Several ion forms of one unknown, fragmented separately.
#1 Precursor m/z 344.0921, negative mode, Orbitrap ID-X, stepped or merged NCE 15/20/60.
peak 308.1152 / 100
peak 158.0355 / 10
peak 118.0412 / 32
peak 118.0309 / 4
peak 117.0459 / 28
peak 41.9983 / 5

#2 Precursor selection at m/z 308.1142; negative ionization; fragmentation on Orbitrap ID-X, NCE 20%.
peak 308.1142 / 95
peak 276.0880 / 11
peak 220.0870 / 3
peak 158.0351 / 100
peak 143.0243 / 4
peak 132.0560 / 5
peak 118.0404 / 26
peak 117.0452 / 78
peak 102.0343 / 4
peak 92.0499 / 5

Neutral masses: 309.1227 from 344.0921 as [M+Cl]-; 309.1215 from 308.1142 as [M-H]-.
What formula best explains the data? C16H15N5O2. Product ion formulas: from the [M+Cl]- precursor, 308.1152 C16H14N5O2-; 158.0355 C8H4N3O-; 118.0412 C6H4N3-; 117.0459 C7H5N2-; 41.9983 CNO-. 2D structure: COc1ccccc1C=NNC(=O)Cn1nc2ccccc2n1.
